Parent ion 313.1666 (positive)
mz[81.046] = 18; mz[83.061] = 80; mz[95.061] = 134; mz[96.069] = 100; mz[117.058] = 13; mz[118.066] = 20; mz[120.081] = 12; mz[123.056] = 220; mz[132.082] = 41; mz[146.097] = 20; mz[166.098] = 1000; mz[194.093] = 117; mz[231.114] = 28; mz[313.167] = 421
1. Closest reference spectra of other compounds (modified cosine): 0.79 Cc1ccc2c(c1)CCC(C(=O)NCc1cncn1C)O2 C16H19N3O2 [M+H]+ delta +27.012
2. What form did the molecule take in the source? [M+H]+
3. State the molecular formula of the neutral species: C17H20N4O2
4. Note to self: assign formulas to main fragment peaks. 194.093 C9H12N3O2+; 166.098 C8H12N3O+; 123.056 C6H7N2O+; 96.069 C5H8N2+; 95.061 C5H7N2+
5. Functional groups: amide, benzene ring, imidazole
6. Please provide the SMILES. Cc1nccn1CC(=O)NC(C)C(=O)N1CCc2ccccc21
7. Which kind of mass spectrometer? Bruker timsTOF Pro 2
8. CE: 20/40/60 eV combined
9. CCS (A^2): 180.7
